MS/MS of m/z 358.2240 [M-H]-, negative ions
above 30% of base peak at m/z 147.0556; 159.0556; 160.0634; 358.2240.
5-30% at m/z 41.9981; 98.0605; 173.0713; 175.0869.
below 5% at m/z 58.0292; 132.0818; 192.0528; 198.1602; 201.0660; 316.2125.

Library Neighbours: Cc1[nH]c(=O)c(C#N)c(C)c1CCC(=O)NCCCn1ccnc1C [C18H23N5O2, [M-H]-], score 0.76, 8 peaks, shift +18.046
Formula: C19H29N5O2
Fragments: 175.0869 C10H11N2O-; 159.0556 C9H7N2O-; 147.0556 C8H7N2O-; 98.0605 C5H8NO-; 41.9981 CNO-
Smiles: Cc1[nH]c(=O)c(C#N)c(C)c1CCC(=O)NCC(C)N1CCN(C)CC1
Instrument: Orbitrap ID-X
Collision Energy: NCE 45
